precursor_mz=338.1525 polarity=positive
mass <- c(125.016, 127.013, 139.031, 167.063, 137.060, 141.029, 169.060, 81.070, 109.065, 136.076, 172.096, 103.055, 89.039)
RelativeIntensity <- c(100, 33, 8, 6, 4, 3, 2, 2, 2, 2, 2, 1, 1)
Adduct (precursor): [M+H]+
Candidate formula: C18H24ClNO3
Which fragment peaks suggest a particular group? 125.016 = chlorobenzyl
Give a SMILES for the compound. CC(C)C(NC(=O)C1CCC(C(=O)O)CC1)c1ccc(Cl)cc1
Which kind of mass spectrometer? Bruker timsTOF Pro 2
Energy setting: 40 eV
Collision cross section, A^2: 187.0
